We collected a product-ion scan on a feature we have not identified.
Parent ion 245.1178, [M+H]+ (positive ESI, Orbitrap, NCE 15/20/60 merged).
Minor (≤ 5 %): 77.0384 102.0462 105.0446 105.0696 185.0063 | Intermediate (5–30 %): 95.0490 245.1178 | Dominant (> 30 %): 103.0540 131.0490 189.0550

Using [M+H]+, the arithmetic 245.1178 - 1.0073 gives 244.1105 Da for M.
7 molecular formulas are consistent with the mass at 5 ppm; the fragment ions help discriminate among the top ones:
C8H16N6OS -0.4 ppm, 76%
C7H18ClFN4O2 +1.2 ppm, 50%
C6H18FN4O3P +1.9 ppm, 92%
C15H16O3 +2.4 ppm, 97%
C13H18F2S +3.3 ppm, 70%
Top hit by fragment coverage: C15H16O3 [+2.4 ppm, RDBE 8]
Major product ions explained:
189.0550 C11H9O3+, loss of butene (C4H8)
131.0490 C9H7O+, loss of C6H10O2
103.0540 C8H7+, loss of C7H10O3
Organisms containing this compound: Cnidium monnieri, Angelica pubescens, Murraya paniculata and others
Annotated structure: Osthole (C15H16O3), C(C=C(C)C)c1c(OC)ccc2ccc(=O)oc12
